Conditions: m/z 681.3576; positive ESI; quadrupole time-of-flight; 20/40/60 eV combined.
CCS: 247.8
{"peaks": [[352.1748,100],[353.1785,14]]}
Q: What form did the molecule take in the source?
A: [2M+Na]+
Q: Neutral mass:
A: 329.1852
Q: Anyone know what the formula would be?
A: C17H23N5O2
Q: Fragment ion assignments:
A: 352.1748 C17H23N5NaO2+
